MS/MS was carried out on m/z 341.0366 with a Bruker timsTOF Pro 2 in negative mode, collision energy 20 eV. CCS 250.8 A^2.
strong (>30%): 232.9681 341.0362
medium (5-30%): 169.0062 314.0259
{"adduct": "[M-H]-", "neutral_mass": "342.0441", "candidate_formulas": "C18H9F3N2S (+0.1 ppm), C14H15ClN2O4S (-0.7 ppm), C11H18O8S2 (-1.3 ppm), C17H17Cl2FS (+7.8 ppm), C16H11FN4S2 (+8.7 ppm); 129 CHNOPSFCl formulas within 10 ppm", "formula": "C14H15ClN2O4S", "fragments": "314.0259 C13H13ClNO4S-, 232.9681 C8H6ClO4S-, 169.0062 C8H6ClO2-", "smiles": "CC1(C)CC1(C#N)NS(=O)(=O)c1cc2c(cc1Cl)OCCO2", "name": "7-chloro-N-(1-cyano-2,2-dimethylcyclopropyl)-2,3-dihydro-1,4-benzodioxine-6-sulfonamide"}
